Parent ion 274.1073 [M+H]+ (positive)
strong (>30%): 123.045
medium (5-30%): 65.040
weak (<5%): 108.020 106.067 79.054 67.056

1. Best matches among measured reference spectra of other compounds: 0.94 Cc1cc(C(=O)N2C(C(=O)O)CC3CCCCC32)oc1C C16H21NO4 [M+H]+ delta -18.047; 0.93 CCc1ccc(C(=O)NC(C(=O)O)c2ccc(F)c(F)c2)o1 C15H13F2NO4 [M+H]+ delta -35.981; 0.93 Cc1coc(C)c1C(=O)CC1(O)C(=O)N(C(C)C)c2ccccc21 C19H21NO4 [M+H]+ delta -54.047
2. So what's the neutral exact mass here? 273.1001
3. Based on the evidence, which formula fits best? C15H15NO4
4. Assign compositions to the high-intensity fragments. 123.045 C7H7O2+, 79.054 C6H7+, 65.040 C5H5+
5. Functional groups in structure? carboxylic acid; amide; benzene ring; furan
6. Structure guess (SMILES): CCc1ccc(C(=O)NC(C(=O)O)c2ccccc2)o1
7. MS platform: Bruker timsTOF Pro 2
8. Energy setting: 40 eV
9. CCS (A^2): 161.2
